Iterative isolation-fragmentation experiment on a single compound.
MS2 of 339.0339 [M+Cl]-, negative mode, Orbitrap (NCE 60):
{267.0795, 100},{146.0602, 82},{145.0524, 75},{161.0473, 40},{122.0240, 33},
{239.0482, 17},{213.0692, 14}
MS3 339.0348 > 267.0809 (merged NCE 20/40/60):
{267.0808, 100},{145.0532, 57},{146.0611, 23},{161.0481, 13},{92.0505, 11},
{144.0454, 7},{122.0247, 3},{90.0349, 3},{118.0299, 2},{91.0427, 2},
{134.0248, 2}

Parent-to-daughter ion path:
C12H17Cl2N2O3S- -(Cl2H2)-> C12H15N2O3S-
Question: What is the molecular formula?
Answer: C12H17ClN2O3S
Question: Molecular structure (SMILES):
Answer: CC(C)NS(=O)(=O)c1ccc(NC(=O)C(C)Cl)cc1
